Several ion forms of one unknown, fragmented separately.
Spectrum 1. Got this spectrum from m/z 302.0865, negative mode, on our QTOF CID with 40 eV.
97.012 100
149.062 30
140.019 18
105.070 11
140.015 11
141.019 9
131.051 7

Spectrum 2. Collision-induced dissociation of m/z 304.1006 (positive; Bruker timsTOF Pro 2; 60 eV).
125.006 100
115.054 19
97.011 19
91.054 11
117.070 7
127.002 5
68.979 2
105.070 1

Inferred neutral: 303.0938 from 302.0865 as [M-H]-, 303.0933 from 304.1006 as [M+H]+
What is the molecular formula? C16H17NO3S. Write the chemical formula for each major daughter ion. from the [M-H]- precursor, 149.062 C9H9O2-; 140.019 C6H6NOS-; 131.051 C9H7O-; 105.070 C8H9-; 97.012 C5H5S-. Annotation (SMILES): Cc1ccc(C(=O)NCC(Cc2ccccc2)C(=O)O)s1.
